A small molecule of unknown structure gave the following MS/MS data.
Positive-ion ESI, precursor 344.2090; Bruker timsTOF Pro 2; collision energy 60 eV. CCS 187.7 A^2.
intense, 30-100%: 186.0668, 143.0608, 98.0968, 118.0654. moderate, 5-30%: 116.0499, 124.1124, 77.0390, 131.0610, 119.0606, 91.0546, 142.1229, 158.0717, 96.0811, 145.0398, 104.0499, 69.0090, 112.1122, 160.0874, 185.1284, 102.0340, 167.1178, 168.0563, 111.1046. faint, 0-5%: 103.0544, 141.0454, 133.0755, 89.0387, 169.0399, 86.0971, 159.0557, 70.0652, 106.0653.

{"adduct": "[M+H]+", "precursor_ion": "C18H26N5O2+", "fragments": "186.0668 C10H8N3O+; 143.0608 C9H7N2+; 98.0968 C6H12N+", "diagnostic_ions": "77.0390 = phenyl", "formula": "C18H25N5O2", "rdbe": "9", "groups": "alcohol, tertiary amine, urea, benzene ring, piperidine, pyrazole", "smiles": "O=C(NCC(O)CN1CCCCC1)Nc1ccn(-c2ccccc2)n1"}
